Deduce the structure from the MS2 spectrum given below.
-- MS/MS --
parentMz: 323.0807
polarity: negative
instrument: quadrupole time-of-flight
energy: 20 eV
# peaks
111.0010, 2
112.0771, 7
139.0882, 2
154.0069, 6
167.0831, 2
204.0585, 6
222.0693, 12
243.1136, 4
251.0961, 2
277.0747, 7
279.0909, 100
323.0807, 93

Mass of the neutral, [M-H]- basis: 323.0807 + 1.0073 = 324.0880 Da
Of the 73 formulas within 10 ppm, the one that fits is C15H17ClN2O4 (+0.9 ppm, RDBE 8).
Consistent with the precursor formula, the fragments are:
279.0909 C14H16ClN2O2-, loss of carbon dioxide (CO2)
277.0747 C14H14ClN2O2-, loss of formic acid (or H2O + CO) (CH2O2)
243.1136 C14H15N2O2-, loss of CHClO2
222.0693 C12H13ClNO-, loss of C3H3NO3
204.0585 C12H11ClN-, loss of C3H5NO4
154.0069 C7H5ClNO-, loss of C8H11NO3
112.0771 C6H10NO-, loss of C9H6ClNO3
Structural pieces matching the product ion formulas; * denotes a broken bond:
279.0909 *C1CCC(C(=O)NC)CN1C(=O)c1ccc(Cl)cc1
277.0747 *C1CCC(C(=O)NC)CN1C(=O)c1ccc(Cl)cc1
243.1136 *c1ccc(C(=O)N2CC(C(=O)NC)CCC2*)cc1
222.0693 *C1CCC(*)N(C(=O)c2ccc(Cl)cc2)C1
Pretty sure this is CNC(=O)C1CCC(C(=O)O)N(C(=O)c2ccc(Cl)cc2)C1 - formula checks out as C15H17ClN2O4.
